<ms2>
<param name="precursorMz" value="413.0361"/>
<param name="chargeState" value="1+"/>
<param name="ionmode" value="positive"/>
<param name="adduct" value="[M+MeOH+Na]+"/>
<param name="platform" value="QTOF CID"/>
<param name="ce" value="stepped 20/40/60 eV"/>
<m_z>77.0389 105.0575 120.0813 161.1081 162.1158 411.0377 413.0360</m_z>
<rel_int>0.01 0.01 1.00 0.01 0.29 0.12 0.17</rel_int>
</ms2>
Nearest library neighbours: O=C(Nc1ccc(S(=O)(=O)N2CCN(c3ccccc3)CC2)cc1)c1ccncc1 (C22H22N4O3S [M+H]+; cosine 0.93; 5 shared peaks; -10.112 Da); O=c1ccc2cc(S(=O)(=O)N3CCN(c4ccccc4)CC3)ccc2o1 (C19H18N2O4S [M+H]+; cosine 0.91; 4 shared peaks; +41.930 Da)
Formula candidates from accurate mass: C14H15ClN2O3S2 (-1.7 ppm), C10H2F4N8O3 (+5.8 ppm), C14H9F3N2O4S (-8.0 ppm), C7H15Cl2F2N4O4P (+8.6 ppm), C9H15ClN4O5S2 (+9.6 ppm); 169 CHNOPSFCl formulas within 10 ppm
Anyone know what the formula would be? C14H15ClN2O3S2
The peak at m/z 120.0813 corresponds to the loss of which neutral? C7H9ClNNaO4S2
Substructures: amide, sulfonamide, benzene ring, thiophene, aryl chloride
Can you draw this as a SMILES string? Cc1cc(S(N)(=O)=O)sc1C(=O)NCCc1ccc(Cl)cc1
What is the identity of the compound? N-[2-(4-chlorophenyl)ethyl]-3-methyl-5-sulfamoylthiophene-2-carboxamide
